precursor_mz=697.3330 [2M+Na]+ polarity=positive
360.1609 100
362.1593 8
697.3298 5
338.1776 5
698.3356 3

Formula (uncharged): C18H27NO3S. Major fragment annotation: 360.1609 C18H27NNaO3S+. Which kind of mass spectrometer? Bruker timsTOF Pro 2. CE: 20 eV. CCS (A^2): 264.7.
